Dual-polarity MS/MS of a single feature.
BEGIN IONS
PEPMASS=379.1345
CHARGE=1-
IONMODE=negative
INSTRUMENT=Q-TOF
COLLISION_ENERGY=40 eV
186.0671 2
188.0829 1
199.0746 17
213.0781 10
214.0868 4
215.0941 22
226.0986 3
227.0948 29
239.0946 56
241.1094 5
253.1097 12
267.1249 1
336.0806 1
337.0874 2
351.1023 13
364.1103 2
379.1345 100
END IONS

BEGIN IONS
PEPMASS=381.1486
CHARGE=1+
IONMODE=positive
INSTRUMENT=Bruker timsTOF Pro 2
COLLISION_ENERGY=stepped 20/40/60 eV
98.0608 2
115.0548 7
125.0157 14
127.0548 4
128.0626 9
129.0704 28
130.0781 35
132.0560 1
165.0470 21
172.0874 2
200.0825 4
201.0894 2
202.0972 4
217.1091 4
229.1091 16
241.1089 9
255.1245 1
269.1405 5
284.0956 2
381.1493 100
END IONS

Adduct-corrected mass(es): 380.1418 from 379.1345 as [M-H]-, 380.1413 from 381.1486 as [M+H]+.
Question: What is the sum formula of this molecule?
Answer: C21H21ClN4O
Question: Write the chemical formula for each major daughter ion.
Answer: from the [M+H]+ precursor, 229.1091 C12H13N4O+, 165.0470 C10H10Cl+, 130.0781 C10H10+, 129.0704 C10H9+, 125.0157 C7H6Cl+
Question: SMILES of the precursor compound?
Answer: CCc1cc(=O)[nH]c(-c2ccc(N3CCCC3c3ccc(Cl)cc3)nc2)n1
Question: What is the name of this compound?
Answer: 2-{6-[2-(4-chlorophenyl)pyrrolidin-1-yl]pyridin-3-yl}-6-ethyl-3,4-dihydropyrimidin-4-one
